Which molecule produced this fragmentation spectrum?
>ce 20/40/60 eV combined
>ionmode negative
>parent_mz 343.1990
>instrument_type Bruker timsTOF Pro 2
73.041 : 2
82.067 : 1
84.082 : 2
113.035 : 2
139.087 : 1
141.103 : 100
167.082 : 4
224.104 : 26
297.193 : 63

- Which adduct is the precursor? [M+HCOO]-
- Formula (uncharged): C14H26N4O3
- Can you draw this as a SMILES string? CCN(CC)C(=O)CNC(=O)NCC(=O)NC1CCCC1
